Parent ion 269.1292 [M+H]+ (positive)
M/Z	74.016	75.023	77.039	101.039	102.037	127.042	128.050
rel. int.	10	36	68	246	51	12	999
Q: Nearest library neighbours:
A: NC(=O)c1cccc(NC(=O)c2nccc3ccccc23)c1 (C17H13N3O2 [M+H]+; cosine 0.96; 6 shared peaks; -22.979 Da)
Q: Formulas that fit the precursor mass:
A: C16H16N2O2 (+2.8 ppm), C11H17ClN6 (+6.0 ppm), C9H13FN8O (+8.5 ppm); 19 CHNOPSFCl formulas within 10 ppm
Q: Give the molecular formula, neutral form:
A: C16H16N2O2
Q: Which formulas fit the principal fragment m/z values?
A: 128.050 C9H6N+, 77.039 C6H5+, 75.023 C6H3+
Q: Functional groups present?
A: amide, alcohol, benzene ring, pyridine, pyrrolidine
Q: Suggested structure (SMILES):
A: O=C(c1nccc2ccccc12)N1CC(O)C2(CC2)C1
Q: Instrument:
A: Bruker timsTOF Pro 2
Q: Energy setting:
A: 60 eV
